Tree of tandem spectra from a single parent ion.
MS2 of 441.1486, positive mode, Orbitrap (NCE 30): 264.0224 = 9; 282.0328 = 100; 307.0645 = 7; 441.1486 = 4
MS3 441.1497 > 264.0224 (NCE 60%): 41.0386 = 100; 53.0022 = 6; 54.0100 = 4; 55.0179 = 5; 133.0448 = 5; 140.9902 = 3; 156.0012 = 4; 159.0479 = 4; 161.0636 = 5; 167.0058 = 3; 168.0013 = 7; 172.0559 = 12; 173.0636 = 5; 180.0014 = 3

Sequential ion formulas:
C23H23ClFN4O2+ -(C10H15N3)-> C13H8ClFNO2+
ADDUCT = [M+H]+
FORMULA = C23H22ClFN4O2
SMILES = Cc1ccncc1N1CCN(C(=O)c2cn(C3CC3)c3cc(Cl)c(F)cc3c2=O)CC1
